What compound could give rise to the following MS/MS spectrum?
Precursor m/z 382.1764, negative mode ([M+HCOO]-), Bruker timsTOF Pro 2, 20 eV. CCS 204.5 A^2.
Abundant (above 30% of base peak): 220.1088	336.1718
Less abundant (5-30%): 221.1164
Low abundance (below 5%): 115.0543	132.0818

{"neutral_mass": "337.1790", "precursor_ion": "C21H24N3O4-", "fragments": "336.1718 C20H22N3O2-, 220.1088 C11H14N3O2-", "neutral_losses": "CH2O2 (formic acid from the adduct) to 336.1718", "formula": "C20H23N3O2", "rdbe": "11", "groups": "urea; benzene ring; pyridine", "smiles": "O=C(NCc1ccnc(OCC2CC2)c1)NC1Cc2ccccc2C1"}
